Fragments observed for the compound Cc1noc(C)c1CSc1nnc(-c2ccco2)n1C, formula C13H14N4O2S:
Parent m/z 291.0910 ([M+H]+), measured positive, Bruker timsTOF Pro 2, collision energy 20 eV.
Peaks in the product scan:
110.060 / 106 <C6H8NO+>, 182.039 / 1000 <C7H8N3OS+>, 184.036 / 57, 291.091 / 32 <C13H15N4O2S+>
CCS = 163.5
